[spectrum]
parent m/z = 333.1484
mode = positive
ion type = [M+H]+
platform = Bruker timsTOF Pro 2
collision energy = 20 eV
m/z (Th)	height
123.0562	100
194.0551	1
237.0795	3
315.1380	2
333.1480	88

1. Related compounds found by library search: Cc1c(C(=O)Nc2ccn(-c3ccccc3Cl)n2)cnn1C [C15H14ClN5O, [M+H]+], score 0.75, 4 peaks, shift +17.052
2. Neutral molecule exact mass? 332.1404
3. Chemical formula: C17H21ClN4O
4. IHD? 9
5. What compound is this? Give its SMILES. C(NC(=O)c1cnn(C)c1C)C1CCN(c2ccc(Cl)cc2)C1
6. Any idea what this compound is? N-{[1-(4-chlorophenyl)pyrrolidin-3-yl]methyl}-1,5-dimethyl-1H-pyrazole-4-carboxamide
